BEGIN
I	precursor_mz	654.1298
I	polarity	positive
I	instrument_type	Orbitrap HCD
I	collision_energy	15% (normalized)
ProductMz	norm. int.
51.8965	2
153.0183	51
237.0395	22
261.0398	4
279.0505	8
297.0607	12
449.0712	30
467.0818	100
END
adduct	[M+NH4]+
formula	C27H24O18
name	1,2,6-Trigalloylglucose
smiles	c1(C(=O)OC2OC(COC(=O)c3cc(O)c(O)c(O)c3)C(O)C(O)C2OC(=O)c2cc(O)c(O)c(O)c2)cc(O)c(O)c(O)c1
